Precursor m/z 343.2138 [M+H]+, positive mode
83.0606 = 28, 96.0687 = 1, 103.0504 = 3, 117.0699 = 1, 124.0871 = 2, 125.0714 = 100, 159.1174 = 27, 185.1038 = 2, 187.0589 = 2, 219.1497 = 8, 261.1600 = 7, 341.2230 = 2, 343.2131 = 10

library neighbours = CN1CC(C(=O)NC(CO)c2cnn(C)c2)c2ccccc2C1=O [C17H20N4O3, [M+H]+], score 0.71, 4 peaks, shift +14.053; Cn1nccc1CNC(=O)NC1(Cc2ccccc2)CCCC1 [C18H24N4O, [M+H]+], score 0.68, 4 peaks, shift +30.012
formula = C19H26N4O2
fragments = 261.1600 C15H21N2O2+; 219.1497 C13H19N2O+; 159.1174 C12H15+; 125.0714 C6H9N2O+; 83.0606 C4H7N2+
smiles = Cn1cc(C(CO)NC(=O)NC2CCC(C)(C)c3ccccc32)cn1
instrument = Bruker timsTOF Pro 2
collision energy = 20 eV
ccs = 177.6
